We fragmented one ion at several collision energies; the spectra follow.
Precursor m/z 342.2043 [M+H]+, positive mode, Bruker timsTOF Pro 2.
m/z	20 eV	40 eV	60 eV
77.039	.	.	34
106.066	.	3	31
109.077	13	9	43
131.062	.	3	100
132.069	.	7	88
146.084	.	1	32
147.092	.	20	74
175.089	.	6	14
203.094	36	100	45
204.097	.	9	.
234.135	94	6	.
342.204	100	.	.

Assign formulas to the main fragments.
234.135 C11H16N5O+; 203.094 C10H11N4O+; 109.077 C6H9N2+
Neutral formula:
C17H23N7O
Assigned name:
N,1',3',5'-tetramethyl-N-[1-(1-methyl-1H-pyrazol-4-yl)ethyl]-1H,1'H-[3,4'-bipyrazole]-5-carboxamide
Give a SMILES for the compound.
Cc1nn(C)c(C)c1-c1cc(C(=O)N(C)C(C)c2cnn(C)c2)[nH]n1
